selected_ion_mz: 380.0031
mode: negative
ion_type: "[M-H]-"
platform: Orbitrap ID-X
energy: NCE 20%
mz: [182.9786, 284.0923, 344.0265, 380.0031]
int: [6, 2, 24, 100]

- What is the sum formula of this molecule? C16H13Cl2N3O2S
- Can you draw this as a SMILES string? O=C(NCC(O)c1cccc(Cl)c1)c1cn[nH]c1-c1ccc(Cl)s1
